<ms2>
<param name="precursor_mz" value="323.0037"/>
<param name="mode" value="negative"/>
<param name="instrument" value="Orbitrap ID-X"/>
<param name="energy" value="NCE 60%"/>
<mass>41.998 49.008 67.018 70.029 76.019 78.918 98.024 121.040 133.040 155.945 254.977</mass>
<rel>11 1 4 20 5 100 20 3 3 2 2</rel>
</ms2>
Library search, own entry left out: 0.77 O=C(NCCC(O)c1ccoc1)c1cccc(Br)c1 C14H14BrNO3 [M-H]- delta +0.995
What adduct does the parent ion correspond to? [M-H]-
Suggest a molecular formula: C13H13BrN2O3
Assign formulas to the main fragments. 98.024 C4H4NO2-, 78.918 Br-, 70.029 C3H4NO-
IHD? 8
List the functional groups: amide; alcohol; pyridine; furan; aryl bromide
Connectivity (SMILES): CC(O)(CNC(=O)c1cncc(Br)c1)c1ccco1
